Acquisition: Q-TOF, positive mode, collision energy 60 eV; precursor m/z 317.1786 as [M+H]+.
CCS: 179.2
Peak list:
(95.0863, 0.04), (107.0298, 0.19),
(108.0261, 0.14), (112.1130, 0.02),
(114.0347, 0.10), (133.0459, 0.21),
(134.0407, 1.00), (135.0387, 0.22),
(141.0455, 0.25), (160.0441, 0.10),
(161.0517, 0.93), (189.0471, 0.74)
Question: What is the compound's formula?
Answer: C17H21FN4O
Question: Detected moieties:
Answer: amide; primary amine; benzene ring; piperidine; pyrazole; aryl fluoride
Question: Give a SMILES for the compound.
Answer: CC1CCCN(C(=O)c2ccc(-n3cccn3)c(F)c2)C1CN
